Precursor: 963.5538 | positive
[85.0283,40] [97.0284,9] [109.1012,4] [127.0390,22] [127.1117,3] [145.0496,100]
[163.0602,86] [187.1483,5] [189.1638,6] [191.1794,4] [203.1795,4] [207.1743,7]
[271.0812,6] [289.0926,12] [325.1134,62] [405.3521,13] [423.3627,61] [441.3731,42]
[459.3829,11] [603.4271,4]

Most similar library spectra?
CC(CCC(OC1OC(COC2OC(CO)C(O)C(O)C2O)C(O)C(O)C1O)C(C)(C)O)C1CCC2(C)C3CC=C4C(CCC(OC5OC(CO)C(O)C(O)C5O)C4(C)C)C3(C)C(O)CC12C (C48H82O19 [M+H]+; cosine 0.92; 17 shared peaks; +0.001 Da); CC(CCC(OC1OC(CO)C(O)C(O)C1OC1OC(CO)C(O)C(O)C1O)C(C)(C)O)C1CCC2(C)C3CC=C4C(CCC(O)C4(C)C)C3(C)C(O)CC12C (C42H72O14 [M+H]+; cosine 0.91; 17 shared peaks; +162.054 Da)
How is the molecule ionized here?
[M+H]+
Determine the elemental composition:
C48H82O19
Determine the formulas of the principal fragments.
459.3829 C30H51O3+; 441.3731 C30H49O2+; 423.3627 C30H47O+; 163.0602 C6H11O5+; 145.0496 C6H9O4+; 127.0390 C6H7O3+; 97.0284 C5H5O2+; 85.0283 C4H5O2+
Ring/double-bond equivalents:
8
Is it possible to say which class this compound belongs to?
Lipids and lipid-like molecules > Steroids and steroid derivatives
What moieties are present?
alcohol; glycoside; steroid-type tetracycle
Deduced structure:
OC1C(OCC2OC(OC(CCC(C)C3CCC4(C)C5CC=C6C(CCC(O)C6(C)C)C5(C)C(O)CC34C)C(C)(C)O)C(OC3OC(CO)C(O)C(O)C3O)C(O)C2O)OC(CO)C(O)C1O
Name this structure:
Mogroside III A1
Instrument:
Orbitrap ID-X
Collision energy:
NCE 20%
